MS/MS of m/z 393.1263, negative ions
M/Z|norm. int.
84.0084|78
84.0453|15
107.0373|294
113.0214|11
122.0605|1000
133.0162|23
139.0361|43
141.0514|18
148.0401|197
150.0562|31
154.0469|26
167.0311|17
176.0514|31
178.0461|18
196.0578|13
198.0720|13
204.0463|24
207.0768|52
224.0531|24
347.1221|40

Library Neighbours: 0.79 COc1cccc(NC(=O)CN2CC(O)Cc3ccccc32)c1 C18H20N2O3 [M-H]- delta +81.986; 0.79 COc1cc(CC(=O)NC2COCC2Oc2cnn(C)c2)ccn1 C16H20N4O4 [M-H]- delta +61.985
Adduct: [M+HCOO]-
Formula: C18H18F2N2O3
Precursor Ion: C19H19F2N2O5-
Groups: amide; alcohol; methoxy; benzene ring; pyridine; pyrrolidine; aryl fluoride
Smiles: COc1ccc(CC(=O)N2CC(O)CC2c2ccc(F)c(F)c2)nc1
Instrument: Bruker timsTOF Pro 2
Collision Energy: 40 eV
Ccs: 189.9
